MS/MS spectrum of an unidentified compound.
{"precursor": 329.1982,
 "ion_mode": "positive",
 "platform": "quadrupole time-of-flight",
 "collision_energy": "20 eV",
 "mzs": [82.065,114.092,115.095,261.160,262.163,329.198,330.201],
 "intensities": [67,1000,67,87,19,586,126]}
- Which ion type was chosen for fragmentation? [M+H]+
- Provide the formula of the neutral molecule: C18H24N4O2
- Which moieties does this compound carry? amide; methoxy; tertiary amine; benzene ring; pyrrolidine; pyrazole
- What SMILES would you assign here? COC1CC(C(=O)NCc2ccccc2Cn2cccn2)N(C)C1
